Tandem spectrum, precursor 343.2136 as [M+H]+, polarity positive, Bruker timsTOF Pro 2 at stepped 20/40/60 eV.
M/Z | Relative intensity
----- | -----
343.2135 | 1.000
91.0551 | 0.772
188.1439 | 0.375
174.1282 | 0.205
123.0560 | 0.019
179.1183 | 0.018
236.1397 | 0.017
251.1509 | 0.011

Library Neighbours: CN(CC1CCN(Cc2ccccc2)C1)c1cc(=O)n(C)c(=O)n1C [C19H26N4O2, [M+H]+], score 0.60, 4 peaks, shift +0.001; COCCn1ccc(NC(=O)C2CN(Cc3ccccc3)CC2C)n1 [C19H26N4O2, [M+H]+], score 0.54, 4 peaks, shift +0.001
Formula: C19H26N4O2
Fragments: 188.1439 C13H18N+; 174.1282 C12H16N+; 91.0551 C7H7+
Rdbe: 9
Smiles: CN(CC1CCCCN1Cc1ccccc1)c1cc(=O)n(C)c(=O)[nH]1
